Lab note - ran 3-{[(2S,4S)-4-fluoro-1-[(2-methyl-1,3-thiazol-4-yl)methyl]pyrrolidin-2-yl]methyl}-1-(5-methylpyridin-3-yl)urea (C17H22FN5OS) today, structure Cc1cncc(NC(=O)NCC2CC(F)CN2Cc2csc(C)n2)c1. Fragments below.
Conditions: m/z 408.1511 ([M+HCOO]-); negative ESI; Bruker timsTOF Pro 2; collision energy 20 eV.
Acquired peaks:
DOMINANT [over 30%]	107.061 [C6H7N2-]	362.146 [C17H21FN5OS-]
INTERMEDIATE [5 to 30%]	254.077 [C11H13FN3OS-]
CCS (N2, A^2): 200.3
